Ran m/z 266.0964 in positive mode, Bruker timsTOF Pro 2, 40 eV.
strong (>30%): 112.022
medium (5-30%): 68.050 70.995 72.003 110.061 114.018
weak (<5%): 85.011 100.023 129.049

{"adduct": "[M+H]+", "formula": "C12H15N3O2S", "smiles": "Cc1csc(CNC(=O)Cc2c(C)noc2C)n1"}
